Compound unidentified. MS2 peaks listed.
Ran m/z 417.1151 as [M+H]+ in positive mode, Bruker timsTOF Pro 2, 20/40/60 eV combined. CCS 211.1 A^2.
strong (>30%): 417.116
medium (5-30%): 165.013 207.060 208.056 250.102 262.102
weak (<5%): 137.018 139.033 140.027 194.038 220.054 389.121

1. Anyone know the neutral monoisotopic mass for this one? 416.1074
2. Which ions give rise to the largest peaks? 262.102 C13H16N3OS+, 250.102 C12H16N3OS+, 207.060 C10H11N2OS+
3. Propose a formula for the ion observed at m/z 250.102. C12H16N3OS+
4. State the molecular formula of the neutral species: C20H21ClN4O2S
5. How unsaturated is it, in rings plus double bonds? 12
6. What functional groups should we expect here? amide; lactam; benzene ring; thiophene; pyrazole; aryl chloride
7. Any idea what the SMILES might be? c1cccc(N2CCC(NC(=O)c3cc4c(C(C)C)nn(C)c4s3)C2=O)c1Cl
